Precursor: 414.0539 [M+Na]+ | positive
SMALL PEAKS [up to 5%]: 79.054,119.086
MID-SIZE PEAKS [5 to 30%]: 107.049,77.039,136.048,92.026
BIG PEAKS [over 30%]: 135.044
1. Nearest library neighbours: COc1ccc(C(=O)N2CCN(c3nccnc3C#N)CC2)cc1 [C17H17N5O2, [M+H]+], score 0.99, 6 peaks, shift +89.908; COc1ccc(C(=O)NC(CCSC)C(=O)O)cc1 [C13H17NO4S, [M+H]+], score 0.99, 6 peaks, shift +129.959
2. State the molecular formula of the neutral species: C17H14FN3O5S
3. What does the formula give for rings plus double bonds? 12
4. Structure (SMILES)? COc1ccc(C(=O)Oc2cc(N)n(S(=O)(=O)c3cccc(F)c3)n2)cc1
5. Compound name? 5-amino-1-(3-fluorobenzenesulfonyl)-1H-pyrazol-3-yl 4-methoxybenzoate
6. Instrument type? Bruker timsTOF Pro 2
7. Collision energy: 60 eV
8. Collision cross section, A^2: 195.7
